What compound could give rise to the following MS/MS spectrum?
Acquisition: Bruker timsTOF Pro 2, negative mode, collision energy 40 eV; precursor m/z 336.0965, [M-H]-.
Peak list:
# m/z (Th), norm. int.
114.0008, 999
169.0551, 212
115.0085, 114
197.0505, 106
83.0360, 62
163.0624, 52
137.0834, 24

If [M-H]- is correct, the neutral compound is 336.0965 + 1.0073 = 337.1038 Da.
formula_candidates=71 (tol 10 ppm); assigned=C14H19N5OS2; error=+2.0 ppm; rdbe=8
Annotated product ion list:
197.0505 C7H9N4OS-, loss of C7H9NS
169.0551 C6H9N4S-, loss of C8H9NOS
115.0085 C2H3N4S-, loss of C12H15NOS
83.0360 C2H3N4-, loss of C12H15NOS2
Annotated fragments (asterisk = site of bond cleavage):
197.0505 *C(=O)C(Sc1nnc(N)[nH]1)C(C)C
169.0551 *C(Sc1nnc(N)[nH]1)C(C)C
115.0085 *Sc1nnc(N)[nH]1
83.0360 *c1nnc(N)[nH]1
Pretty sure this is CC(C)C(Sc1nnc(N)[nH]1)C(=O)N1CCc2sccc2C1 - formula checks out as C14H19N5OS2.
